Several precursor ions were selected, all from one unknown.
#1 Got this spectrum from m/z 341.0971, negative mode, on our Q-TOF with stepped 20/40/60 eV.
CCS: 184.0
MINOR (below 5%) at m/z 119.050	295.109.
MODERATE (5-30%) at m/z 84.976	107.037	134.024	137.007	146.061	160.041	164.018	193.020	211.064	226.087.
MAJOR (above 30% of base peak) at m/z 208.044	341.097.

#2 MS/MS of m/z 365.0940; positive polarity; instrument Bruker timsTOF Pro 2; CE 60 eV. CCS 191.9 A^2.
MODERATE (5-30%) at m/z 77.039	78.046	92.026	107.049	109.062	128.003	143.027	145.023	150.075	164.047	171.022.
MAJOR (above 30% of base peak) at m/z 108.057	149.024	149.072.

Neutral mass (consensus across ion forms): 342.1044 from 341.0971 as [M-H]-, 342.1048 from 365.0940 as [M+Na]+
Formula	C18H18N2O3S
Fragments	from the [M+Na]+ precursor, 164.047 C10H7NNa+, 149.072 C8H9N2O+, 143.027 C5H7N2OS+, 108.057 C7H8O+, 77.039 C6H5+
Smiles	COc1ccc(NC(=O)C2CSCN2C(=O)c2ccccc2)cc1
